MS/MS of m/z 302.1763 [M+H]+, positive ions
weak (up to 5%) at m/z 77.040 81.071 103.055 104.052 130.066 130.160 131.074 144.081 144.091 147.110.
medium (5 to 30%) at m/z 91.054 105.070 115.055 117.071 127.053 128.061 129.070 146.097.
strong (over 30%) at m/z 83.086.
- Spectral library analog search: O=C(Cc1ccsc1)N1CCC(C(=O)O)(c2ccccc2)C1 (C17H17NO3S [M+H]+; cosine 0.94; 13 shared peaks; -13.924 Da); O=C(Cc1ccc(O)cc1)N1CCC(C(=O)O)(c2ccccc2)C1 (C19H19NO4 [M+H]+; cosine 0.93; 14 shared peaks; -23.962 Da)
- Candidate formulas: C18H23NO3 (+4.1 ppm), C8H21F2N7O3 (+5.4 ppm), C13H24ClN5O (+6.9 ppm), C15H27NO3S (-7.1 ppm), C13H23F4NO2 (+8.4 ppm); 17 CHNOPSFCl formulas within 10 ppm
- Proposed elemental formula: C18H23NO3
- Composition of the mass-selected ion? C18H24NO3+
- Fragment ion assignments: 129.070 C10H9+; 117.071 C9H9+; 83.086 C6H11+
- Which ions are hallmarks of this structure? 77.040 = phenyl
- Which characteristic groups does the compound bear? carboxylic acid; amide; benzene ring; pyrrolidine
- Molecular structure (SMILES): CC1(C(=O)N2CCC(C(=O)O)(c3ccccc3)C2)CCCC1
- Which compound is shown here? 1-(1-methylcyclopentanecarbonyl)-3-phenylpyrrolidine-3-carboxylic acid
- Instrument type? Bruker timsTOF Pro 2
- Collision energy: 60 eV
- Collision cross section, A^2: 171.7
